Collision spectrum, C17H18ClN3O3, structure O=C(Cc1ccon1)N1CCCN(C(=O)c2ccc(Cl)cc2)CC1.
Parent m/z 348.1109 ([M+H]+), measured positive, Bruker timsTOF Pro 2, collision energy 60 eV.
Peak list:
Mass | INTENSITY
74.016 | 32
75.024 | 87
111.000 | 1000
138.995 | 603
